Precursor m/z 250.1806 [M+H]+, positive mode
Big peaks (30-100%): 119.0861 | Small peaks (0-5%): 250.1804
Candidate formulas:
C8H23N7S (-1.0 ppm), C15H23NO2 (+1.8 ppm), C12H24FNO3 (-2.8 ppm), C10H24ClN5 (+5.2 ppm), C8H20FN7O (+8.0 ppm)
State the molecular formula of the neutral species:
C15H23NO2
Formula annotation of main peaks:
119.0861 C9H11+
Identify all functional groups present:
alcohol, secondary amine, benzene ring
Identify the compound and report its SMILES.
c1(CNCC2(O)CCOCC2)ccc(C)cc1C
Which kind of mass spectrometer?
Bruker timsTOF Pro 2
CE:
20 eV
Collision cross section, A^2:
164.4
